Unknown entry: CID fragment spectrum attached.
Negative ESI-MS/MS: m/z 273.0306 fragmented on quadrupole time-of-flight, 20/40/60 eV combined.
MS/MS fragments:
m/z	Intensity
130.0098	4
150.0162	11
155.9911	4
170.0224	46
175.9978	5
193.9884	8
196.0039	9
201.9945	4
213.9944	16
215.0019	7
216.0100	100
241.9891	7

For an [M-H]- ion, the uncharged species has mass 273.0306 + 1.0073 = 274.0379 Da.
51 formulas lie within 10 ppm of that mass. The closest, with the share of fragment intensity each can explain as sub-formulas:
C7H8FN6O3P -0.3 ppm, 73%
C8H10N4O5S +2.5 ppm, 88%
C11H9F3N2OS -3.3 ppm, 100%
C6H12F2N4O2S2 +3.3 ppm, 95%
C7H15ClN2O5S -4.2 ppm, 83%
Best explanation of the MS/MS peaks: C11H9F3N2OS (-3.3 ppm, RDBE 7).
Peak-by-peak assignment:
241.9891 C10H3F3NOS-, loss of methylamine (CH5N)
216.0100 C9H5F3NS-, loss of C2H3NO
215.0019 C9H4F3NS-, loss of C2H4NO
213.9944 C9H3F3NS-, loss of C2H5NO
196.0039 C9H4F2NS-, loss of C2H4FNO
193.9884 C9H2F2NS-, loss of C2H6FNO
175.9978 C9H3FNS-, loss of C2H5F2NO
170.0224 C8H3F3N-, loss of C3H5NOS
150.0162 C8H2F2N-, loss of C3H6FNOS
Which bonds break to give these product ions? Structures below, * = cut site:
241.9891 *C(=O)CSc1ccc(C#N)c(C(F)(F)F)c1
216.0100 *CSc1ccc(C#N)c(C(F)(F)F)c1
215.0019 *CSc1ccc(C#N)c(C(F)(F)F)c1
213.9944 *CSc1ccc(C#N)c(C(F)(F)F)c1
Structure: C(F)(F)(F)c1cc(SCC(=O)NC)ccc1C#N (C11H9F3N2OS).
